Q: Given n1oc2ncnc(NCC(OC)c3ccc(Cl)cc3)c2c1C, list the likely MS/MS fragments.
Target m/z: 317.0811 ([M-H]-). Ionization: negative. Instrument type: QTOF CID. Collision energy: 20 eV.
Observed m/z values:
strong (>30%): 149.0465 [C6H5N4O-] 317.0809 [C15H14ClN4O2-]
medium (5-30%): 161.0470 [C7H5N4O-] 258.0438 [C13H9ClN3O-] 285.0552 [C14H10ClN4O-] 290.0702
weak (<5%): 106.0416 [C5H4N3-] 135.0435
